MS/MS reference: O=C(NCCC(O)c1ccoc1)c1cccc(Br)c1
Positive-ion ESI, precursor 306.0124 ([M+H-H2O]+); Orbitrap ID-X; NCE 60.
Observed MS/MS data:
m/z = 53.038; h = 3; assignment = C4H5+ | m/z = 77.038; h = 5; assignment = C6H5+ | m/z = 79.053; h = 100; assignment = C6H7+ | m/z = 95.048; h = 27; assignment = C6H7O+ | m/z = 107.048; h = 23; assignment = C7H7O+ | m/z = 172.958; h = 7 | m/z = 182.943; h = 35; assignment = C7H4BrO+
